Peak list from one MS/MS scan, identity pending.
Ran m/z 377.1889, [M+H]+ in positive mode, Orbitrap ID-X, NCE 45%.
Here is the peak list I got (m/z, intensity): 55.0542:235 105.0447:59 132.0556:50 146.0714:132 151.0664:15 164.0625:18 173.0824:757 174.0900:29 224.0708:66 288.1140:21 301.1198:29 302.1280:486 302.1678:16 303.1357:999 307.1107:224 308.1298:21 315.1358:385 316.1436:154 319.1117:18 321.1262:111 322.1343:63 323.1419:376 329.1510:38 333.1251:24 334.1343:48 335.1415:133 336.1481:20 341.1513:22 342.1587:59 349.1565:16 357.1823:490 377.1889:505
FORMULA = C21H21FN6
SMILES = Cc1c(F)c(Nc2ccc(-c3cn(C)cn3)cn2)cc2c1ncn2CC1CC1
